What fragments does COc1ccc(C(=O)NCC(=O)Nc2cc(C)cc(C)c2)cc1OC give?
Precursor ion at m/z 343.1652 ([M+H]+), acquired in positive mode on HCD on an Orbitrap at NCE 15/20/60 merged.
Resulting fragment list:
```text
[66.046,0.03]
[79.054,0.08]
[94.041,0.05]
[95.049,0.08]
[109.064,0.04]
[122.036,0.07]
[137.059,0.03]
[155.070,0.15]
[165.055,1.00]
[222.076,0.78]
```
